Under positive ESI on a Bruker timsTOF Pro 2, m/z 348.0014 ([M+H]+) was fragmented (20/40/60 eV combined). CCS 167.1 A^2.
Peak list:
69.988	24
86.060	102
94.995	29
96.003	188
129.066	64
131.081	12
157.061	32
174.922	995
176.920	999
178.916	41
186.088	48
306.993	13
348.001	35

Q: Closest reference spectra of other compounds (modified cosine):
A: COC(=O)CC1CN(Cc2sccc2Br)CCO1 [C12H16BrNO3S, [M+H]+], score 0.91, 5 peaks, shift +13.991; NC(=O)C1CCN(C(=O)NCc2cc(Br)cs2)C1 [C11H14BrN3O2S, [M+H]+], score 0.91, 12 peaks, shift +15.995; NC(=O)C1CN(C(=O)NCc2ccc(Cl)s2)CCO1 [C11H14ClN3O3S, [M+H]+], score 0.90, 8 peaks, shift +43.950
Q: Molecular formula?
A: C11H14BrN3O3S
Q: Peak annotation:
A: 186.088 C7H12N3O3+, 174.922 C5H4BrS+, 157.061 C6H9N2O3+, 129.066 C5H9N2O2+, 96.003 C5H4S+, 86.060 C4H8NO+
Q: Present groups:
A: amide, urea, morpholine, thiophene, aryl bromide
Q: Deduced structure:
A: NC(=O)C1CN(C(=O)NCc2cc(Br)cs2)CCO1
